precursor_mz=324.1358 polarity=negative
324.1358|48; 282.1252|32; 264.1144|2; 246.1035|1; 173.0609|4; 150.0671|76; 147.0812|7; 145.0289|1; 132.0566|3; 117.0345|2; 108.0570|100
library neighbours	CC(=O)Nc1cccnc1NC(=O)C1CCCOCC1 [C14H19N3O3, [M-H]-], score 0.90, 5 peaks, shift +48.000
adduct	[M-H]-
neutral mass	325.1426
candidate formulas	C11H19N9OS (-0.8 ppm), C11H25ClN5O2P (-1.1 ppm), C18H19N3O3 (+1.3 ppm), C11H16FN9O2 (+6.1 ppm); 38 CHNOPSFCl formulas within 10 ppm
formula	C18H19N3O3
fragments	282.1252 C16H16N3O2-, 173.0609 C11H9O2-, 150.0671 C7H8N3O-, 147.0812 C10H11O-, 132.0566 C7H6N3-, 108.0570 C5H6N3-
smiles	CC(=O)Nc1cccnc1NC(=O)CC1CCOc2ccccc21
instrument	Bruker timsTOF Pro 2
collision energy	stepped 20/40/60 eV
ccs	180.4
